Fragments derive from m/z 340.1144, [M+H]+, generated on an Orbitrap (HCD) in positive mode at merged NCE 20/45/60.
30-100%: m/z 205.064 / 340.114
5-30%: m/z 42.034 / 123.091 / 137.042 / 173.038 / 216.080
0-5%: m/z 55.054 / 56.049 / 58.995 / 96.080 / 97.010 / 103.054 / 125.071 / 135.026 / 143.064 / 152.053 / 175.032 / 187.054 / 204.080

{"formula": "C15H21N3O2S2", "smiles": "CC(C)c1nc(S(=O)(=O)N2CCC(c3ccsc3)C2)cn1C"}
